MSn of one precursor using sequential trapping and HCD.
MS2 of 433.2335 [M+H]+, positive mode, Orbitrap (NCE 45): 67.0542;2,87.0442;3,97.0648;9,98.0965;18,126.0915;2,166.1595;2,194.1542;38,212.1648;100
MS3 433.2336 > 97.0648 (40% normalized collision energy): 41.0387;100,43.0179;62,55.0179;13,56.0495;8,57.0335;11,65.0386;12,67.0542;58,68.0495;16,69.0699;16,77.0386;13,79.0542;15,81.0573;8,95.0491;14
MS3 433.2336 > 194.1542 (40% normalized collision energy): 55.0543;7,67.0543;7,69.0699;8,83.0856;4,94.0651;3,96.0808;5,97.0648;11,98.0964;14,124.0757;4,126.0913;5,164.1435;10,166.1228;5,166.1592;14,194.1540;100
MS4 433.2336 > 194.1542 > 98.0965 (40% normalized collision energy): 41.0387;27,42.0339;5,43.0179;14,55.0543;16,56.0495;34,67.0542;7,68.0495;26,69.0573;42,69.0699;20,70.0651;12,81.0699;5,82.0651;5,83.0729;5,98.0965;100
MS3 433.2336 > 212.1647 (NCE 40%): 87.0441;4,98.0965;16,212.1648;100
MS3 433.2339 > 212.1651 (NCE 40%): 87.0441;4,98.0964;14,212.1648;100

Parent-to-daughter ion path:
C23H33N2O6+ -(C17H24N2O5)-> C6H9O+
C23H33N2O6+ -(C11H13NO5)-> C12H20NO+ -(C6H8O)-> C6H12N+
C23H33N2O6+ -(C11H11NO4)-> C12H22NO2+
C23H33N2O6+ -(C11H11NO4)-> C12H22NO2+
FORMULA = C23H32N2O6
SMILES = OC1(CN2CCC(COc3noc4cccc(OC5CCOC5)c34)CC2)CCOCC1
